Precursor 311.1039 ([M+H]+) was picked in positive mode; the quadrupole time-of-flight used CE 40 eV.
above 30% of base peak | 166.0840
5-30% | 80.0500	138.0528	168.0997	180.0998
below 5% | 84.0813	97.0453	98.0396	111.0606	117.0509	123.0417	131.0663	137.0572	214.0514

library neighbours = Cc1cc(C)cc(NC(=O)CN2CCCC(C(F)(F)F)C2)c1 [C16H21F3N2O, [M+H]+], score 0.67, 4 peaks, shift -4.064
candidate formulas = C12H17F3N2O2S (+1.1 ppm), C12H20F2N2OS2 (-6.1 ppm), C12H12F2N6O2 (-7.6 ppm); 57 CHNOPSFCl formulas within 10 ppm
formula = C12H17F3N2O2S
diagnostic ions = 84.0813 = tetrahydropyridinium (piperidine type)
rdbe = 4
smiles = N#CC1(CS(=O)(=O)N2CCCC(CC(F)(F)F)C2)CC1
